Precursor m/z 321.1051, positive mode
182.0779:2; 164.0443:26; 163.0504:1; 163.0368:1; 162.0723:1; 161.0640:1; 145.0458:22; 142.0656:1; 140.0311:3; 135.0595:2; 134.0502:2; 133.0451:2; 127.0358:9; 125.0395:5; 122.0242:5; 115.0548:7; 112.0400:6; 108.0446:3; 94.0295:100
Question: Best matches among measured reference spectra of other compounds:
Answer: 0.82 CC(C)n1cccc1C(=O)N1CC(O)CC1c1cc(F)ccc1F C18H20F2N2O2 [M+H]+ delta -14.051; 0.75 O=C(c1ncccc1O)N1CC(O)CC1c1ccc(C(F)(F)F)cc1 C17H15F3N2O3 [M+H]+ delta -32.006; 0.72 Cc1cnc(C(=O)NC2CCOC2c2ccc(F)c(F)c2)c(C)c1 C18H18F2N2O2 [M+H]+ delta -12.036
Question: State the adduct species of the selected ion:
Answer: [M+H]+
Question: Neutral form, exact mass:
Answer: 320.0972
Question: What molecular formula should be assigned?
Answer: C16H14F2N2O3
Question: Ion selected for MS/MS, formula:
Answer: C16H15F2N2O3+
Question: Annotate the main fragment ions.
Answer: 164.0443 C10H6F2+; 127.0358 C7H5F2+; 122.0242 C6H4NO2+; 108.0446 C6H6NO+
Question: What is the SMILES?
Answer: O=C(c1ncccc1O)N1CC(O)CC1c1cc(F)ccc1F
Question: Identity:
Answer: 2-[2-(2,5-difluorophenyl)-4-hydroxypyrrolidine-1-carbonyl]pyridin-3-ol
Question: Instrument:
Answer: Bruker timsTOF Pro 2
Question: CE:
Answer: 60 eV
Question: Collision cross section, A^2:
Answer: 165.9
